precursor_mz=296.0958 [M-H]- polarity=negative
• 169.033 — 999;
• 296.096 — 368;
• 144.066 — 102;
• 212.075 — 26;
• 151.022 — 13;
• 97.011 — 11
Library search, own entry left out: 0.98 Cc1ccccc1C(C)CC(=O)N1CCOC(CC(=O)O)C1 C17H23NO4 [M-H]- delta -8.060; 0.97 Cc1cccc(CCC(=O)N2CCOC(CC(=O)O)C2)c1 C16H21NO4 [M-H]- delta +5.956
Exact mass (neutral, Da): 297.1035
From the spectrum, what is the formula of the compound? C14H19NO4S
Deduced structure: O=C(O)CC1CN(C(=O)CCCc2cccs2)CCO1
MS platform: Bruker timsTOF Pro 2
CE: 20 eV
Collision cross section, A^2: 170.1
